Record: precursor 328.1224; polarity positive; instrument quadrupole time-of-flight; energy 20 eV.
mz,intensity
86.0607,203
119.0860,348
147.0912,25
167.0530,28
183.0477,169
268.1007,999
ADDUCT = [M+H]+
FORMULA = C15H21NO5S
SMILES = Cc1cc(C)cc(C)c1S(=O)(=O)N1CCOCC1CC(=O)O
NAME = 2-[4-(2,4,6-trimethylbenzenesulfonyl)morpholin-3-yl]acetic acid
